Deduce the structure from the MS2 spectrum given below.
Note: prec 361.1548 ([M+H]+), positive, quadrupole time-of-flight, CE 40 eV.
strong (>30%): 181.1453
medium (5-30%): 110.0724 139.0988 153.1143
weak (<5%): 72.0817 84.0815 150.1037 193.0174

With [M+H]+ as the ion type, we get M = 361.1548 - 1.0073 = 360.1475.
Taking C17H21ClN6O from the 87 candidates at 10 ppm (+2.7 ppm error, RDBE 10).
Major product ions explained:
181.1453 C9H17N4+, loss of C8H5ClN2O
153.1143 C7H13N4+, loss of C10H9ClN2O
139.0988 C6H11N4+, loss of C11H11ClN2O
110.0724 C5H8N3+, loss of C12H14ClN3O
Fragment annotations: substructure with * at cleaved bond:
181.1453 *CN(CCC)Cc1n[nH]c(CC)n1
110.0724 *Cc1n[nH]c(CC)n1
Correct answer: CCCN(Cc1n[nH]c(CC)n1)Cc1nnc(-c2ccccc2Cl)o1 with formula C17H21ClN6O
